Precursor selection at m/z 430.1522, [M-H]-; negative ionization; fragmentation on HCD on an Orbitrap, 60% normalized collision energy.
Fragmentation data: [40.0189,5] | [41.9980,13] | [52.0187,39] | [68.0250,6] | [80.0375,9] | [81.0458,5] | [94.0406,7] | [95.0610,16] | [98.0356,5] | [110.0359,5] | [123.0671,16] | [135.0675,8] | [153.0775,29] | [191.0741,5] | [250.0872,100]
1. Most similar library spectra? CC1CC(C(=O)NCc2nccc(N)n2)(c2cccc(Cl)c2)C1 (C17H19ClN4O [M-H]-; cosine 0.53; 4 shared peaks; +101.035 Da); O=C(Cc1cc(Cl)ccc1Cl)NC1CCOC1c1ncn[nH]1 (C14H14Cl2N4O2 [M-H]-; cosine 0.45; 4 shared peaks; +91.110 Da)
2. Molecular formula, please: C23H21N5O4
3. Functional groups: ester; alcohol; methoxy; urea; benzene ring; alkyne
4. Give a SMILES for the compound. COC(=O)c1cccc(C#Cc2cccc(NC(=O)N3CCn4nnc(CO)c4C3)c2)c1
